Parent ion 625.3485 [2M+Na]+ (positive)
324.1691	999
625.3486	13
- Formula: C17H23N3O2
- Which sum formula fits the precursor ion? C34H46N6NaO4+
- What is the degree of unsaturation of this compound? 8
- MS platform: Bruker timsTOF Pro 2
- Collision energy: 20/40/60 eV combined
- CCS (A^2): 240.1
